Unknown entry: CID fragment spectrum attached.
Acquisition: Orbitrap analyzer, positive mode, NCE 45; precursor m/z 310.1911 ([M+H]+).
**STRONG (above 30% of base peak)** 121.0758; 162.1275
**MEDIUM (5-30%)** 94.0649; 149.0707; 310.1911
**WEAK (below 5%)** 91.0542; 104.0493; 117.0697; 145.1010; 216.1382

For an [M+H]+ ion, the uncharged species has mass 310.1911 - 1.0073 = 309.1838 Da.
There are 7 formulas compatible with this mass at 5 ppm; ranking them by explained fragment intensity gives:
C19H23N3O -0.9 ppm, 100%
C16H24FN3O2 -4.6 ppm, 100%
C12H20FN9 +4.1 ppm, 88%
Rather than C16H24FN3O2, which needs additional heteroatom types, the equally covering C19H23N3O is selected (-0.9 ppm, RDBE 10).
Given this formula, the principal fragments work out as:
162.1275 C11H16N+, loss of C8H8N2O
149.0707 C8H9N2O+, loss of C11H15N
121.0758 C7H9N2+, loss of C12H15NO
104.0493 C7H6N+, loss of C12H18N2O
94.0649 C6H8N+, loss of C13H16N2O
Possible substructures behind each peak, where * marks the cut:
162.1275 *N1CCC(Cc2ccccc2)C1
149.0707 *C(=O)C1CCc2nc[nH]c2C1
121.0758 *C1CCc2nc[nH]c2C1
The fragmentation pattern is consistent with O=C(C1CCc2nc[nH]c2C1)N1CCC(Cc2ccccc2)C1, formula C19H23N3O.
